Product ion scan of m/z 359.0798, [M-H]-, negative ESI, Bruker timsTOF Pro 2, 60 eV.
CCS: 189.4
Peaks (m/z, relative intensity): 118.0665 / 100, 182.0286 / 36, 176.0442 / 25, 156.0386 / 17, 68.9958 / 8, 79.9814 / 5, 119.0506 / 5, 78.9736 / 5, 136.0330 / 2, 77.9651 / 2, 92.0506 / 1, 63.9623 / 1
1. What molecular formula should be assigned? C14H15F3N4O2S
2. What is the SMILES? CC(c1ccc(S(N)(=O)=O)cc1)N(C)c1nccc(C(F)(F)F)n1
